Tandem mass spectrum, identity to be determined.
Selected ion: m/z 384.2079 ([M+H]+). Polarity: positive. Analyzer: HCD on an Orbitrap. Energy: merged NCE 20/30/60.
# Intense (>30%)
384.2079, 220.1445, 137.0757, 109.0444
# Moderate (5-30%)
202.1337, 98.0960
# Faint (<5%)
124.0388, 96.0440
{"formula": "C22H26FN3O2", "smiles": "CC(C)(C(=O)N1CCC(CNC(=O)c2ccccn2)CC1)c1ccc(F)cc1"}
